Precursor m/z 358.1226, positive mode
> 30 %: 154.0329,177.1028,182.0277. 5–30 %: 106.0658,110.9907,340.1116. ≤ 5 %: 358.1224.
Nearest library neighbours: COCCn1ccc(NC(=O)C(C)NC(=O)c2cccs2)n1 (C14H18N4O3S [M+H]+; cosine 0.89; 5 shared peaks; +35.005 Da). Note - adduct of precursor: [M+H]+. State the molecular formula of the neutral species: C18H19N3O3S. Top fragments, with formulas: 340.1116 C18H18N3O2S+; 182.0277 C8H8NO2S+; 177.1028 C10H13N2O+; 154.0329 C7H8NOS+; 110.9907 C5H3OS+. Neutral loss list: H2O (water) to 340.1116. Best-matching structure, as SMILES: CC(NC(=O)c1cccs1)C(=O)NC1CCN(c2ccccc2)C1=O. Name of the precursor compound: N-(2-oxo-1-phenylpyrrolidin-3-yl)-2-[(thiophen-2-yl)formamido]propanamide. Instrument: Bruker timsTOF Pro 2. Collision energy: 20 eV. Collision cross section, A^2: 185.7.
